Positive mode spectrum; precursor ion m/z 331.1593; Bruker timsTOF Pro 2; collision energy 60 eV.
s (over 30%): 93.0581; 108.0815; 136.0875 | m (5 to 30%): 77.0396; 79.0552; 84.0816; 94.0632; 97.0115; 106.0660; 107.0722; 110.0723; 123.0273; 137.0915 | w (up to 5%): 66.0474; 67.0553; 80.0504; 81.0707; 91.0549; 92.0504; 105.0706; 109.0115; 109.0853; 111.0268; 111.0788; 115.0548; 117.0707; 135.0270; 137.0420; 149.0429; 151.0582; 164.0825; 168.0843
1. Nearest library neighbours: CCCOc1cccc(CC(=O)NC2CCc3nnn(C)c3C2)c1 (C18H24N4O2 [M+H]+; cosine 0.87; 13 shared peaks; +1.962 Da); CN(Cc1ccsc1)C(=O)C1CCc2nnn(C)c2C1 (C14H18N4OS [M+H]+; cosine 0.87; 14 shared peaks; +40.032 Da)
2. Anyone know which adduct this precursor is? [M+H]+
3. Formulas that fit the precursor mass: C17H22N4OS (+1.8 ppm), C14H29ClFO3P (-2.0 ppm), C9H26N6O3S2 (+3.8 ppm), C11H22ClF3N6 (-8.0 ppm), C13H24F2O7 (+9.1 ppm); 46 CHNOPSFCl formulas within 10 ppm
4. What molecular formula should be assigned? C17H22N4OS
5. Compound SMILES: Cn1nnc2c1CC(C(=O)N1CCC(c3ccsc3)CC1)CC2
6. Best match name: 1-methyl-6-[4-(thiophen-3-yl)piperidine-1-carbonyl]-4,5,6,7-tetrahydro-1H-1,2,3-benzotriazole
